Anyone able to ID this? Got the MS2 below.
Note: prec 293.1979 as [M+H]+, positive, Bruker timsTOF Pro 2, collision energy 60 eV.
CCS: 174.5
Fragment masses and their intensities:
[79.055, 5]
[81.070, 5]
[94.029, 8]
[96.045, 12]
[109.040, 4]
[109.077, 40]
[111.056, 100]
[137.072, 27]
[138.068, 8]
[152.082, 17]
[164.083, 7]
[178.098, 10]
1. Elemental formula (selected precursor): C15H25N4O2+
2. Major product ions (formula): 152.082 C7H10N3O+; 137.072 C7H9N2O+; 111.056 C5H7N2O+; 109.077 C6H9N2+; 96.045 C5H6NO+
3. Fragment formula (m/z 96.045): C5H6NO+
4. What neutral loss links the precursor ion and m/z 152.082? C8H15NO
5. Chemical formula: C15H24N4O2
6. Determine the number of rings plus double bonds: 6
7. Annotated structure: COc1cc(N2CCN(CC3CCCCO3)CC2)ncn1
8. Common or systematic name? 4-methoxy-6-{4-[(oxan-2-yl)methyl]piperazin-1-yl}pyrimidine
